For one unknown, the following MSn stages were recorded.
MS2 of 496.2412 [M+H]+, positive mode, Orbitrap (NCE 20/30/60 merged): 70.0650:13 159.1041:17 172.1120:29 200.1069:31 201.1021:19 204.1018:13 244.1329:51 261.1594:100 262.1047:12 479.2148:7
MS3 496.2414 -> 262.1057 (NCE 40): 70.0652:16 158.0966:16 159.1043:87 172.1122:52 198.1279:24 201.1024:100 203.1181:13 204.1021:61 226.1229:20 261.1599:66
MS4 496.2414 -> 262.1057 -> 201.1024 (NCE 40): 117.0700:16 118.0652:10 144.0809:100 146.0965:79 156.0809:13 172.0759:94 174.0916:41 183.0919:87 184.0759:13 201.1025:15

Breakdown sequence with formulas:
C25H33F3N3O4+ -(C13H18N2O2)-> C12H15F3NO2+
FORMULA	C25H32F3N3O4
CLASS	Organoheterocyclic compounds > Indoles and derivatives > Indolecarboxylic acids and derivatives
NAME	Silodosin
SMILES	CC(Cc1cc2c(c(C(N)=O)c1)N(CCCO)CC2)NCCOc1ccccc1OCC(F)(F)F
